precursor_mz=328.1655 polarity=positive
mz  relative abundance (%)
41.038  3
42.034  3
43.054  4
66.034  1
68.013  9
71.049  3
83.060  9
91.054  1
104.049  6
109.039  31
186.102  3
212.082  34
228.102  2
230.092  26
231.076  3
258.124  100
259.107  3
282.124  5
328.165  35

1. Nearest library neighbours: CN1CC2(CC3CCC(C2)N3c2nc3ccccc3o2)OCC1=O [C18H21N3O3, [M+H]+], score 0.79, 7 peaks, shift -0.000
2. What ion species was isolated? [M+H]+
3. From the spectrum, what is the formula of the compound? C18H21N3O3
4. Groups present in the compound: ester, amide, benzene ring, pyrimidine
5. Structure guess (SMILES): CCOC(=O)c1c(C)nc(-c2ccccc2)nc1NC(=O)C(C)C
6. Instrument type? Orbitrap ID-X
7. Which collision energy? stepped or merged NCE 20/30/60
